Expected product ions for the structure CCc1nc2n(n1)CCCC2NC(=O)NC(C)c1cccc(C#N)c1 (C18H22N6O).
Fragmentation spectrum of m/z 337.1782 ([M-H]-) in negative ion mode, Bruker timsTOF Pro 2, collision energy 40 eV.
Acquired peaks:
strong (>30%): 96.057 [C4H6N3-] 102.035 [C7H4N-] 156.032
medium (5-30%): 171.056 [C10H7N2O-]
weak (<5%): 81.033 [C5H5O-] 128.051 [C9H6N-]
CCS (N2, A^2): 191.4
